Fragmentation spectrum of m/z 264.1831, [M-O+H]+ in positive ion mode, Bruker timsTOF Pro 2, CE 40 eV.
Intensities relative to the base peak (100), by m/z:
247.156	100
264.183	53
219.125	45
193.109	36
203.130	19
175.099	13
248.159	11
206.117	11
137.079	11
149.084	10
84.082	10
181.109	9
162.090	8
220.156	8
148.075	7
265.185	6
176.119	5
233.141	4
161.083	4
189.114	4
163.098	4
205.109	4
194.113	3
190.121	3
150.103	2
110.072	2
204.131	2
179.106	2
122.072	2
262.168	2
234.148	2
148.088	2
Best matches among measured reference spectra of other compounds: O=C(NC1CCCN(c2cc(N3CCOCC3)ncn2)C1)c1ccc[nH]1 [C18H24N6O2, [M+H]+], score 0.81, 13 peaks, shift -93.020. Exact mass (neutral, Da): 279.1695. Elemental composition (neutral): C13H21N5O2. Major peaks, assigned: 247.156 C13H19N4O+, 219.125 C11H15N4O+, 203.130 C11H15N4+, 193.109 C9H13N4O+, 175.099 C9H11N4+. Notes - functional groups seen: amide; lactam; secondary amine; piperazine; pyrazole. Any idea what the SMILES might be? Cc1c(C(C)NC(=O)CN2CCNCC2=O)cnn1C.
